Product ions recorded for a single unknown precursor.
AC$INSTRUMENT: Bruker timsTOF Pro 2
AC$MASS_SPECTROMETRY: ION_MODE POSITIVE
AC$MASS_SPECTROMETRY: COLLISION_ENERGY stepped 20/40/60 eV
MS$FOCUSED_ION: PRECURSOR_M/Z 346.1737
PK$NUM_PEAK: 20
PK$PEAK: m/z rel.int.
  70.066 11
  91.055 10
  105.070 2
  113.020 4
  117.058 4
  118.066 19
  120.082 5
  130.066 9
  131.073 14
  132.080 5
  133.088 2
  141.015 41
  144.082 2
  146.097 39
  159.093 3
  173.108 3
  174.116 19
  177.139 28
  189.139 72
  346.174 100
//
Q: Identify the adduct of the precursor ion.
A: [M+H]+
Q: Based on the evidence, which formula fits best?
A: C19H21F2N3O
Q: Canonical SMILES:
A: CN1CCN(c2ccccc2CNC(=O)c2ccc(F)cc2F)CC1
Q: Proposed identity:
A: 2,4-difluoro-N-{[2-(4-methylpiperazin-1-yl)phenyl]methyl}benzamide
